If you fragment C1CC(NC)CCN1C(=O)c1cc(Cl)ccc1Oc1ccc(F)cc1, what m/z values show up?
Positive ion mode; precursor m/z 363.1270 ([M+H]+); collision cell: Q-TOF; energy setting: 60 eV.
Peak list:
strong (>30%): 249.012 214.043 186.048 157.046
medium (5-30%): 213.036 185.041
weak (<5%): 173.016 193.022
CCS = 182.5
